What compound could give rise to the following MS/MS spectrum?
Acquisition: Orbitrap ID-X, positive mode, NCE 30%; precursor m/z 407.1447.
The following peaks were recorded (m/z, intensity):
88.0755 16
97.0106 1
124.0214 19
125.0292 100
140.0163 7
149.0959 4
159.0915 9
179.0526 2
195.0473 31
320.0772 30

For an [M+H]+ ion, the uncharged species has mass 407.1447 - 1.0073 = 406.1374 Da.
Elemental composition C20H26N2O3S2 (-2.6 ppm, RDBE 9), picked from 91 formulas within 5 ppm.
Assign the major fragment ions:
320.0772 C16H18NO2S2+, loss of morpholine (C4H9NO)
195.0473 C10H11O2S+, loss of C10H16N2OS
140.0163 C6H6NOS+, loss of C14H21NO2S
125.0292 C6H7NS+, loss of C14H20NO3S
124.0214 C6H6NS+, loss of C14H21NO3S
88.0755 C4H10NO+, loss of C16H17NO2S2
The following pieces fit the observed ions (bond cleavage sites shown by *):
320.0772 *C(CNS(=O)(=O)c1ccc2c(c1)CCCC2)c1cccs1
195.0473 *S(=O)(=O)c1ccc2c(c1)CCCC2
125.0292 *NCC(*)c1cccs1
124.0214 *NCC(*)c1cccs1
ID: O=S(=O)(NCC(c1cccs1)N1CCOCC1)c1ccc2c(c1)CCCC2  FORMULA: C20H26N2O3S2
